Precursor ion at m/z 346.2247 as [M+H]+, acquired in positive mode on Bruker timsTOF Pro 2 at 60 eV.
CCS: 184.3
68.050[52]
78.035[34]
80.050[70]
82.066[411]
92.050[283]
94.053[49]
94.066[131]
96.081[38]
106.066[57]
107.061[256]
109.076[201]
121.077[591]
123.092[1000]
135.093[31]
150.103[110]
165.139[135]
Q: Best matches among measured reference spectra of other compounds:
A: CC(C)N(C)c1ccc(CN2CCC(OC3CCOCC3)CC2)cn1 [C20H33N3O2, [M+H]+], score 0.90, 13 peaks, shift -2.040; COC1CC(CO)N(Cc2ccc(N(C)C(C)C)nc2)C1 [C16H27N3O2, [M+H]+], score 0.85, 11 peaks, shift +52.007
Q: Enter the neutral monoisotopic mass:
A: 345.2165
Q: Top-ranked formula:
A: C18H27N5O2
Q: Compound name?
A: (3R,4R)-1-({6-[methyl(propan-2-yl)amino]pyridin-3-yl}methyl)-4-[(1-methyl-1H-pyrazol-4-yl)oxy]pyrrolidin-3-ol
Q: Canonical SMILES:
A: CC(C)N(C)c1ccc(CN2CC(O)C(Oc3cnn(C)c3)C2)cn1
